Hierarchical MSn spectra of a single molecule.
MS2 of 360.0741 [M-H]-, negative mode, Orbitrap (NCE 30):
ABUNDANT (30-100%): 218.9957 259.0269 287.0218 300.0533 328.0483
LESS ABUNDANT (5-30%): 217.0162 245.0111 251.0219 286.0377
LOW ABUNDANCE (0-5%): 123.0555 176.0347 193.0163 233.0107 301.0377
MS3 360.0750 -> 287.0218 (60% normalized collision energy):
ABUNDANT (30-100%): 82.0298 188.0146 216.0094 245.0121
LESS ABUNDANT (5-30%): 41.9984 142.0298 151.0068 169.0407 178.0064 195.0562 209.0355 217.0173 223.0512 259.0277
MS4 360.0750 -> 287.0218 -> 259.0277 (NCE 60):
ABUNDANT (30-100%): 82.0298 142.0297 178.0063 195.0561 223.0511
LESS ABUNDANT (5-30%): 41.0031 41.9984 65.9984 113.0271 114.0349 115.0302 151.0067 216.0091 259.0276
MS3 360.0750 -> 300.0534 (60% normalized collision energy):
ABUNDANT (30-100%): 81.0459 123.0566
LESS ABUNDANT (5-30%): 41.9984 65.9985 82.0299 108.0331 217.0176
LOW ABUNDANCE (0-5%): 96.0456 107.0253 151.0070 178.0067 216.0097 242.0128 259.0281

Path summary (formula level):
C17H15ClN3O4- -(C2H4O2)-> C15H11ClN3O2-
formula: C17H16ClN3O4
smiles: COC(=O)c1c(NCc2c(C)noc2C)c2cccc(Cl)c2[nH]c1=O
